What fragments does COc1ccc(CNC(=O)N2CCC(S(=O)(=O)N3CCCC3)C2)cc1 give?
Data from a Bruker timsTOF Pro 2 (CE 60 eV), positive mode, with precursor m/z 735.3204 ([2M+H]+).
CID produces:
121.0653	100
134.0277	3
167.1186	13
205.1013	21
231.0796	31
